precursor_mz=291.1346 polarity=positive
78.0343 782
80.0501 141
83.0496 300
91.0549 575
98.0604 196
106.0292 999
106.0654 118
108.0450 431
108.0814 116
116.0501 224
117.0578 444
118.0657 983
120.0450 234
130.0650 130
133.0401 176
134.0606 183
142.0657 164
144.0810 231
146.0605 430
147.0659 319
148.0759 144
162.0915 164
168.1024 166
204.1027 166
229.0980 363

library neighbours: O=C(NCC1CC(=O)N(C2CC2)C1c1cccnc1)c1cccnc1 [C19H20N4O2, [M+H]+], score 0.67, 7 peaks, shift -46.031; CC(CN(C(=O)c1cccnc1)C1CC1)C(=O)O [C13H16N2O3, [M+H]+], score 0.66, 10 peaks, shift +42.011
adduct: [M+H]+
formula: C15H18N2O4
smiles: O=C(O)c1cc(C(=O)N(CC2CCOC2)C2CC2)ccn1
instrument: Bruker timsTOF Pro 2
collision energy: 40 eV
ccs: 167.0
